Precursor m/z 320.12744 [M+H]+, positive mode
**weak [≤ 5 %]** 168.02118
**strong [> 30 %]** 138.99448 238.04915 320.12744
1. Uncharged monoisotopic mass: 319.1200
2. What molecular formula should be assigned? C15H18ClN5O
3. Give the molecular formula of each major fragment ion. 238.04915 C9H9ClN5O+, 138.99448 C7H4ClO+
4. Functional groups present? amide, benzene ring, aryl chloride
5. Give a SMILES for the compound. c1ccc(Cl)c(C(=O)NCc2nnnn2C2CCCCC2)c1
6. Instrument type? Orbitrap ID-X
7. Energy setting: NCE 15
